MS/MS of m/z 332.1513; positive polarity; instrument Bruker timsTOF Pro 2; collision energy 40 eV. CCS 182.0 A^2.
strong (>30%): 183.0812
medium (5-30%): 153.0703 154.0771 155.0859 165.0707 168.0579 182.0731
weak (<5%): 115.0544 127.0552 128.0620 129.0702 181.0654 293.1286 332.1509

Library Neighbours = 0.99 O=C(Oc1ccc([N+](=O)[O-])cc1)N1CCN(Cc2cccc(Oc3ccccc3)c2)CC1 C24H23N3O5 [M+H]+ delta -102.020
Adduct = [M+H]+
Formula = C19H17N5O
Precursor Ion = C19H18N5O+
Fragments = 183.0812 C13H11O+; 165.0707 C13H9+; 155.0859 C12H11+; 154.0771 C12H10+; 153.0703 C12H9+
Smiles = Cc1cc(NCc2cccc(Oc3ccccc3)c2)n2ncnc2n1
